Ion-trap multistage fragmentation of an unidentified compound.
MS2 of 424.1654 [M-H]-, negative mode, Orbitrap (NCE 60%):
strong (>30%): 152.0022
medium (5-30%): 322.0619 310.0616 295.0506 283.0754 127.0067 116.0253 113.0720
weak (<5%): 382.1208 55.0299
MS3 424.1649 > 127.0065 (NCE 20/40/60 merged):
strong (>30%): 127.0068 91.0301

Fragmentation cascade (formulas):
C21H23ClN7O- -(C16H19N5O)-> C5H4ClN2-
Q: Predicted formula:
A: C21H24ClN7O
Q: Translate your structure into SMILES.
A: CC(C)(O)CNc1ncc(-c2ccnc(Nc3ccnc(Cl)c3)n2)c(CC2CC2)n1
Q: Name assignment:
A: Vps34-IN-1
